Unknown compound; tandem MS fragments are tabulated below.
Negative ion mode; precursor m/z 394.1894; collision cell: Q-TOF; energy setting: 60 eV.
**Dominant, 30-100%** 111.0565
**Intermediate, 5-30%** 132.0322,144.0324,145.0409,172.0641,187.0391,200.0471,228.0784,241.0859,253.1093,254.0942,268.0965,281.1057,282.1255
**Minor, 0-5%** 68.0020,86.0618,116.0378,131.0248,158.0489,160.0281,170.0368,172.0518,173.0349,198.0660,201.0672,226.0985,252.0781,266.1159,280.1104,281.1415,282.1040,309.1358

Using [M-H]-, the arithmetic 394.1894 + 1.0073 gives 395.1967 Da for M.
Candidate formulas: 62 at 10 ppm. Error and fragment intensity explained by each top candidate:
C18H26FN5O4 -0.5 ppm, 92%
C21H25N5O3 +2.4 ppm, 100%
C16H26ClN9O +4.5 ppm, 96%
C15H26N9O2P +5.0 ppm, 95%
C21H25N5O3 is favoured by the fragmentation data (+2.4 ppm; RDBE 12).
Formulas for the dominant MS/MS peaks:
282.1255 C16H16N3O2-, loss of C5H8N2O
254.0942 C14H12N3O2-, loss of C7H12N2O
228.0784 C12H10N3O2-, loss of C9H14N2O
226.0985 C13H12N3O-, loss of C8H12N2O2
200.0471 C10H6N3O2-, loss of C11H18N2O
145.0409 C8H5N2O-, loss of C13H19N3O2
111.0565 C5H7N2O-, loss of C16H17N3O2
Assign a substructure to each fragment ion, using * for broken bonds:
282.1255 *C1CCN(C(=O)c2ccc3c(c2)[nH]c(=O)n3C2CC2)CC1
111.0565 *c1noc(C(C)C)n1
Spectrum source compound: CC(C)c1nc(C2CCN(C(=O)c3ccc4c(c3)[nH]c(=O)n4C3CC3)CC2)no1, C21H25N5O3.
